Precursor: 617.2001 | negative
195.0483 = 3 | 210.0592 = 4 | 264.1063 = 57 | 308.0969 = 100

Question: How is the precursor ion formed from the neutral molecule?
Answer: [2M-H]-
Question: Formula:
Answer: C15H19NO4S
Question: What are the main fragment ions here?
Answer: 308.0969 C15H18NO4S-, 264.1063 C14H18NO2S-, 210.0592 C10H12NO2S-
Question: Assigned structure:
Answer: O=C(O)C1CCN(S(=O)(=O)c2ccc3c(c2)CCCC3)C1
Question: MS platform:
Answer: Bruker timsTOF Pro 2
Question: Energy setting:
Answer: 20/40/60 eV combined
Question: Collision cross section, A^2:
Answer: 229.5
